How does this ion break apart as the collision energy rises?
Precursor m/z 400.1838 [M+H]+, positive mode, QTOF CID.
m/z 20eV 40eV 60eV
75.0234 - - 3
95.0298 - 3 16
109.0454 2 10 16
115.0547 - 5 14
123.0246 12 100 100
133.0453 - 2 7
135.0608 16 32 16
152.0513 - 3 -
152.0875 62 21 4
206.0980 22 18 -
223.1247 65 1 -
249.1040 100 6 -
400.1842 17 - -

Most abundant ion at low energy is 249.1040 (C13H14FN2O2+); at high energy it is 123.0246 (C7H4FO+).
{"formula": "C22H23F2N3O2", "smiles": "O=C(NC1CCN(C(=O)c2ccccc2F)CC1)NC1CC1c1cccc(F)c1", "name": "1-[1-(2-fluorobenzoyl)piperidin-4-yl]-3-[2-(3-fluorophenyl)cyclopropyl]urea"}
